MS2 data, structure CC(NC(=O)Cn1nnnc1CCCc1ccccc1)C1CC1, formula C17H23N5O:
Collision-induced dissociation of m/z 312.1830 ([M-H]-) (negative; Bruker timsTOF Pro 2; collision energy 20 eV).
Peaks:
mass_to_charge = [91.0559, 97.0524, 139.0876, 187.0988, 312.1835];
RelativeIntensity = [5, 100, 9, 13, 38];
CCS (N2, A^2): 179.3
